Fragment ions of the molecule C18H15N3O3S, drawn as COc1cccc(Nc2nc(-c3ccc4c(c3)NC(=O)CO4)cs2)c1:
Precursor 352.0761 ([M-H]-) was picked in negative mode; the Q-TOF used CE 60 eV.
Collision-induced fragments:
104.038 <33> 132.033 <100> 147.056 <34> 147.999 <4> 148.011 <4> 162.000 <3> 174.013 <4>[C8H4N3S-] 202.009 <4>[C9H4N3OS-] 203.017 <5> 206.048 <3> 207.056 <17> 212.042 <3> 235.051 <20> 239.028 <29> 240.036 <15> 255.060 <12>[C14H11N2OS-] 266.038 <7>[C14H8N3OS-] 267.023 <11> 293.038 <7>[C16H9N2O2S-] 294.036 <8>[C15H8N3O2S-]
CCS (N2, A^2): 185.5
